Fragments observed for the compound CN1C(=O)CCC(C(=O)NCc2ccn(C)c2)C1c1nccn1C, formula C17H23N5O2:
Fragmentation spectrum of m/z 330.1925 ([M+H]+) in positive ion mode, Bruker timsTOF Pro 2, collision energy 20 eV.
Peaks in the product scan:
94.066 100 C6H8N+
330.193 34 C17H24N5O2+
194.129 32 C10H16N3O+
220.109 11 C11H14N3O2+
249.135 7 C12H17N4O2+
163.087 5 C9H11N2O+
CCS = 181.5
